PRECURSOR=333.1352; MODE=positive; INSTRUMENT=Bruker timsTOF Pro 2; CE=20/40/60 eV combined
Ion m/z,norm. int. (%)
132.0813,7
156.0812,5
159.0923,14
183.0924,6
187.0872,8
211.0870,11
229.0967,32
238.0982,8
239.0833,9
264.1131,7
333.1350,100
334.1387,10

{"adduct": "[M+H]+", "neutral_mass": "332.1273", "precursor_ion": "C19H17N4O2+", "fragments": "187.0872 C11H11N2O+, 159.0923 C10H11N2+, 132.0813 C9H10N+", "formula": "C19H16N4O2", "rdbe": "14", "groups": "amide; benzene ring; pyridine; indole; pyrimidine", "smiles": "CCn1ccc2cc(NC(=O)c3cnc4ccccn4c3=O)ccc21"}
